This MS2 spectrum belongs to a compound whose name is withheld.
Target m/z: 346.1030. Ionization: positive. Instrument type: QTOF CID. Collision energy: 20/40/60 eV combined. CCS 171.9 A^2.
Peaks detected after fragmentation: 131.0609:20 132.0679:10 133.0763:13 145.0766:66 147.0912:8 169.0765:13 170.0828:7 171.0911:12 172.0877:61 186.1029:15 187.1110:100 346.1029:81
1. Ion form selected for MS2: [M+H]+
2. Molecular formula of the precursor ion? C17H17FN3O2S+
3. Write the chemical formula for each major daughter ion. 186.1029 C11H12N3+, 171.0911 C11H11N2+, 169.0765 C11H9N2+
4. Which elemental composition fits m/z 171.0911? C11H11N2+
5. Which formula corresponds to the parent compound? C17H16FN3O2S
6. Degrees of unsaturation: 11
7. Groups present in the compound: aniline nitrogen; sulfonamide; benzene ring; pyrazole; aryl fluoride
8. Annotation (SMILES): Cc1cc(C)n(-c2ccccc2NS(=O)(=O)c2cccc(F)c2)n1
